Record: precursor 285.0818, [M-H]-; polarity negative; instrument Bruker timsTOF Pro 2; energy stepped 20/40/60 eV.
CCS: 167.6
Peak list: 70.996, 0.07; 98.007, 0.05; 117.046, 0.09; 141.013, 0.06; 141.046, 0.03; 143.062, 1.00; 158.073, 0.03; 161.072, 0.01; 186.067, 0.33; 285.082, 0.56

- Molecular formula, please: C14H14N4OS
- Main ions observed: 186.067 C10H8N3O-, 143.062 C9H7N2-, 117.046 C7H5N2-
- Assigned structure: Cc1ncsc1C(=O)NC(C)c1nc2ccccc2[nH]1
